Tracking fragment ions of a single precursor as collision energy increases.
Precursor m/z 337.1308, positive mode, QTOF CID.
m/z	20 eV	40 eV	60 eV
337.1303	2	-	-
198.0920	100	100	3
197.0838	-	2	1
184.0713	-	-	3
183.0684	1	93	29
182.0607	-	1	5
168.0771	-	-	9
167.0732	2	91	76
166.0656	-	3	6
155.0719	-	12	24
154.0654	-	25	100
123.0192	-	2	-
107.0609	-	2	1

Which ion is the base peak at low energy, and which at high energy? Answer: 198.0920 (C13H12NO+) and 154.0654 (C11H8N+), respectively.
adduct	[M+H]+
fragments	198.0920 C13H12NO+, 183.0684 C10H7N4+, 167.0732 C12H9N+, 154.0654 C11H8N+
formula	C18H16N4O3
smiles	COc1ccccc1C(NC(=O)c1ccc(=O)[nH]n1)c1ccccn1
